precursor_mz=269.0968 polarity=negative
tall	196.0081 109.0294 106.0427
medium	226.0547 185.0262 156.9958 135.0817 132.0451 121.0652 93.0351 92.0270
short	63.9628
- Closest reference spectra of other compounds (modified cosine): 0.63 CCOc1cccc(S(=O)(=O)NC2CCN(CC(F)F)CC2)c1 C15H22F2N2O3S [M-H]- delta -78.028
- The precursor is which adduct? [M-H]-
- Suggest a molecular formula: C12H18N2O3S
- Formula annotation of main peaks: 226.0547 C10H12NO3S-; 196.0081 C8H6NO3S-; 185.0262 C8H9O3S-; 156.9958 C6H5O3S-; 106.0427 C7H6O-
- SMILES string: C1C(N)CC1NS(=O)(=O)c1cccc(OCC)c1
- Which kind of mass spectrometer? Bruker timsTOF Pro 2
- Collision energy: 40 eV
- CCS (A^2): 165.7
